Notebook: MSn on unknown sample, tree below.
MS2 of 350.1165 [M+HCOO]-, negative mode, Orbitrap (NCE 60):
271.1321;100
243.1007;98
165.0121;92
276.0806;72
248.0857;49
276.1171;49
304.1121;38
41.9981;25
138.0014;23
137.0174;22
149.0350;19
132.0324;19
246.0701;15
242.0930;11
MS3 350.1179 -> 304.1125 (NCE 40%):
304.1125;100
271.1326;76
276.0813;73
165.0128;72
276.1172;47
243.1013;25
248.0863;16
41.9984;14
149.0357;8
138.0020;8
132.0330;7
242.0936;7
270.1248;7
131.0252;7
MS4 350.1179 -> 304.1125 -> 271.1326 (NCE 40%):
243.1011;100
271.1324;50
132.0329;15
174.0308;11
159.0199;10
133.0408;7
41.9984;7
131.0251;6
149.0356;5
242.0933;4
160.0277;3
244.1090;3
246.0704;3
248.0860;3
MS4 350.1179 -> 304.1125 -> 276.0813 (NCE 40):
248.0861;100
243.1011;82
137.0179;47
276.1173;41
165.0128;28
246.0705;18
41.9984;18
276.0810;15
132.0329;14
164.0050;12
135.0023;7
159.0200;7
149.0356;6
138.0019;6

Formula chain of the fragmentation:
C16H20N3O4S- -(CH2O2)-> C15H18N3O2S- -(HS)-> C15H17N3O2-
C16H20N3O4S- -(CH2O2)-> C15H18N3O2S- -(C2H4)-> C13H14N3O2S-
formula	C15H19N3O2S
smiles	CCC1(CNC(=O)c2cnc3c(c2)NC(=O)CS3)CCC1
